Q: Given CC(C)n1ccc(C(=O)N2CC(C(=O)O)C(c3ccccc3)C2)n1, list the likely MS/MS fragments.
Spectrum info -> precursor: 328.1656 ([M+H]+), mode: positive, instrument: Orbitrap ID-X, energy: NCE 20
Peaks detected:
328.166	81	C18H22N3O3+
310.155	6	C18H20N3O2+
174.091	18	C11H12NO+
155.081	100
145.065	2	C10H9O+
137.071	15	C7H9N2O+
129.070	2	C10H9+
95.024	2	C4H3N2O+
